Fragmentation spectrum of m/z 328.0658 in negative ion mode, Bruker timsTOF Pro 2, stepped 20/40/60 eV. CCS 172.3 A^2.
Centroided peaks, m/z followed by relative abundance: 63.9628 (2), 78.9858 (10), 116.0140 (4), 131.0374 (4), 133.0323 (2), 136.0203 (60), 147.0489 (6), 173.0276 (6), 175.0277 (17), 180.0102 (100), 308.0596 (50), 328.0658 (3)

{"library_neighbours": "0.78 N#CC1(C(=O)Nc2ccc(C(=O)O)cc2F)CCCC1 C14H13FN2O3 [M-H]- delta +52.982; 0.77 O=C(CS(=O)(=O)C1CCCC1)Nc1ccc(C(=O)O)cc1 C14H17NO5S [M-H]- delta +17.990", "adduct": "[M-H]-", "formula": "C14H16FNO5S", "smiles": "O=C(CS(=O)(=O)C1CCCC1)Nc1cc(C(=O)O)ccc1F"}
